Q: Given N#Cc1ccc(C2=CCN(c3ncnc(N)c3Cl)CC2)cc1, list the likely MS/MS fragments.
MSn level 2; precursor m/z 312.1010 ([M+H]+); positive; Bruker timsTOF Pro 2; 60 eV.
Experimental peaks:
strong (>30%): 112.991 [C4H2ClN2+] 157.028 [C5H6ClN4+]
medium (5-30%): 85.980 100.990 103.006 130.017 [C4H5ClN3+]
weak (<5%): 87.996 128.001 [C4H3ClN3+] 129.010 [C4H4ClN3+] 153.058 [C11H7N+]
